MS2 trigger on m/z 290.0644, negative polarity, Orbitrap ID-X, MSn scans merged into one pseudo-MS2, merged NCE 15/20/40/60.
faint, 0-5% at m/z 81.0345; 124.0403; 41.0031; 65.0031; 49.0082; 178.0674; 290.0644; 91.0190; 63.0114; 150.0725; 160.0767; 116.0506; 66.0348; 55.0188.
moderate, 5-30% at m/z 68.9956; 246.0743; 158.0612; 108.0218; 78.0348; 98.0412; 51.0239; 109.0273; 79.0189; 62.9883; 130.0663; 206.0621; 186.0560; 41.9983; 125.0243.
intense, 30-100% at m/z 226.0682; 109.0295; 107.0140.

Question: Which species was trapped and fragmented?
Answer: [M-H]-
Question: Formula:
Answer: C12H12F3NO4
Question: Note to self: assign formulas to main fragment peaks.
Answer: 246.0743 C11H11F3NO2-, 226.0682 C11H10F2NO2-, 158.0612 C10H8NO-, 109.0295 C6H5O2-, 108.0218 C6H4O2-, 107.0140 C6H3O2-, 78.0348 C5H4N-, 68.9956 CF3-
Question: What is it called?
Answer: 1-(5-methylfuran-2-carbonyl)-3-(trifluoromethyl)pyrrolidine-3-carboxylic acid
Question: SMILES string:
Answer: Cc1ccc(C(=O)N2CCC(C(=O)O)(C(F)(F)F)C2)o1
